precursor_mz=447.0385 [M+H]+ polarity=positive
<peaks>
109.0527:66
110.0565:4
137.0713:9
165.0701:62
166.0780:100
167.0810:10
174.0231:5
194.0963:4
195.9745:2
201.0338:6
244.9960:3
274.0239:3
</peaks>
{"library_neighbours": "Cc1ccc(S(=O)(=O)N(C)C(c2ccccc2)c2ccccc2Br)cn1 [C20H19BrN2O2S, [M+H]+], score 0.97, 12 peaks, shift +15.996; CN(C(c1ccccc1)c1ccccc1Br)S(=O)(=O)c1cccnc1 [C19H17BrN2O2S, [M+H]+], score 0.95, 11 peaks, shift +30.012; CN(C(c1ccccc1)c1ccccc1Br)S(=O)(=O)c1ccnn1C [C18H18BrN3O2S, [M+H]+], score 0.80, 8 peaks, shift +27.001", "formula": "C20H19BrN2O3S", "fragments": "194.0963 C14H12N+; 174.0231 C6H8NO3S+; 166.0780 C13H10+; 165.0701 C13H9+; 109.0527 C6H7NO+", "groups": "methoxy; sulfonamide; benzene ring; pyridine; aryl bromide", "smiles": "n1cc(OC)cc(S(=O)(=O)N(C)C(c2ccccc2)c2ccccc2Br)c1", "instrument": "Bruker timsTOF Pro 2", "collision_energy": "60 eV", "ccs": "189.2"}
